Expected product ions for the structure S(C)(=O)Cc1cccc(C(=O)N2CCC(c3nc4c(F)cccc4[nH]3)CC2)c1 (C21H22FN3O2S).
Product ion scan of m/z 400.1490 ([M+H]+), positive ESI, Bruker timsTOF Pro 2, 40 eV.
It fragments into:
strong (>30%): 118.0416 337.1592
medium (5-30%): 90.0465
weak (<5%): 89.0387 163.0671 218.1090
Collision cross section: 188.3
